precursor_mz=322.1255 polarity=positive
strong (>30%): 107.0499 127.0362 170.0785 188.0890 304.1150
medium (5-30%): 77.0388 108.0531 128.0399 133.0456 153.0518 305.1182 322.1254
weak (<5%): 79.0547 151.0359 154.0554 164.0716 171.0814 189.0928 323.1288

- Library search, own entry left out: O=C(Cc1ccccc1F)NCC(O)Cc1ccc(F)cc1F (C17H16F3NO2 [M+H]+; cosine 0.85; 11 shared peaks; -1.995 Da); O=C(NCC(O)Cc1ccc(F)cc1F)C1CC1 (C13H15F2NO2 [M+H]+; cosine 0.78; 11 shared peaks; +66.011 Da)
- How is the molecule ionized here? [M+H]+
- Formula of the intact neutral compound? C17H17F2NO3
- SMILES: O=C(Cc1cccc(O)c1)NCC(O)Cc1ccc(F)cc1F
- Instrument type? Bruker timsTOF Pro 2
- Collision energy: 20/40/60 eV combined
- CCS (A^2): 173.6
